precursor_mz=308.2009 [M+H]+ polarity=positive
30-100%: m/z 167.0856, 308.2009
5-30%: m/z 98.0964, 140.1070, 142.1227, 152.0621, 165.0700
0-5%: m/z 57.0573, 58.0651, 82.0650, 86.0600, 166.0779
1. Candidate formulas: C21H25NO (0.0 ppm), C13H27ClFN5 (-0.9 ppm), C13H29N3O3S (+2.2 ppm), C16H25F4N (+4.3 ppm); 6 CHNOPSFCl formulas within 5 ppm
2. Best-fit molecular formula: C21H25NO
3. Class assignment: Benzene and substituted derivatives / Diphenylmethanes
4. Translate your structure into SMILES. CN1C2CCC1CC(OC(c1ccccc1)c1ccccc1)C2
5. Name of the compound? benztropine
6. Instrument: Orbitrap ID-X
7. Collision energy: NCE 20/45/60 merged
